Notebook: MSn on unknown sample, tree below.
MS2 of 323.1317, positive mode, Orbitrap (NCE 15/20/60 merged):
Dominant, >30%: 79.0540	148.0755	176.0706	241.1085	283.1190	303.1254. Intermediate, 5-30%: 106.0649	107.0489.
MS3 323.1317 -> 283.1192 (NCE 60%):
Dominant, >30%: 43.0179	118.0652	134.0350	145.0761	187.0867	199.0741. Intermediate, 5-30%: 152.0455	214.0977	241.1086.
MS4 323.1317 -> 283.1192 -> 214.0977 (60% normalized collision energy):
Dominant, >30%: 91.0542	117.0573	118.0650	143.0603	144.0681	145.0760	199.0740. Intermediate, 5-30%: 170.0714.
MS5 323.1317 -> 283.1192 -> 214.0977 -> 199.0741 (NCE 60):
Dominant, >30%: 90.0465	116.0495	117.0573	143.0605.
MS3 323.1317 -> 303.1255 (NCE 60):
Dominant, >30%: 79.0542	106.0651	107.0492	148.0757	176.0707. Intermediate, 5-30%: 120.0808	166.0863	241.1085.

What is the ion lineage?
C15H17F2N4O2+ -(F2H2)-> C15H15N4O2+ -(C3H3NO)-> C12H12N3O+ -(CH3)-> C11H9N3O+
C15H17F2N4O2+ -(FH)-> C15H16FN4O2+
ADDUCT	[M+H]+
FORMULA	C15H16F2N4O2
SMILES	c1nn(C)c(C(F)F)c1NC(=O)c1ccc(C)c(NC(C)=O)c1
